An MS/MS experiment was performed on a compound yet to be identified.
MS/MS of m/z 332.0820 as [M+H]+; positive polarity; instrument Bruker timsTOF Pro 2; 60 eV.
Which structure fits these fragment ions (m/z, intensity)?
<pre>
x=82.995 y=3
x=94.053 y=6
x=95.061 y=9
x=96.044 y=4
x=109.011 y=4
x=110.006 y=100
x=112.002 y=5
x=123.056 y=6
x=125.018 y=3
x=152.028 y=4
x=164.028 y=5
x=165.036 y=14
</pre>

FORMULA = C14H13N5O3S
SMILES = COc1cc(NCc2nc(-c3cccs3)n[nH]2)ccc1[N+](=O)[O-]
